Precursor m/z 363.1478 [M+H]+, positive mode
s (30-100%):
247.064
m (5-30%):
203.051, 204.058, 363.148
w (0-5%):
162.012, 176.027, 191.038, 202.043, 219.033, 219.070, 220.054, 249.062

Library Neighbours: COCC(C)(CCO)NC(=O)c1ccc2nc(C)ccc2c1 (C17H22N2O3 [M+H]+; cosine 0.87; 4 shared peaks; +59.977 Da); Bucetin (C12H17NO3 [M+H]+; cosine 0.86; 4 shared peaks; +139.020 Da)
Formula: C19H23ClN2O3
Smiles: COCC(C)(CCO)NC(=O)c1cc(C2CC2)nc2ccc(Cl)cc12
Instrument: Bruker timsTOF Pro 2
Collision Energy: 40 eV
Ccs: 188.1
